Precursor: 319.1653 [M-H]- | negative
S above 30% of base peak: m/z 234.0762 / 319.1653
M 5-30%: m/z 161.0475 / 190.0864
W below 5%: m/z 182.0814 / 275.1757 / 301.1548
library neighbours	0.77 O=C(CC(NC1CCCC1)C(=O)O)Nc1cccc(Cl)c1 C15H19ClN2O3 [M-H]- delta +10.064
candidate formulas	C12H25ClN6O2 (-0.5 ppm), C16H27F2O2P (+2.8 ppm), C17H24N2O4 (-3.2 ppm); 12 CHNOPSFCl formulas within 5 ppm
formula	C17H24N2O4
smiles	CCOc1ccc(NC(=O)CC(C(=O)O)N2CCCCC2)cc1
instrument	Orbitrap ID-X
collision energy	NCE 20
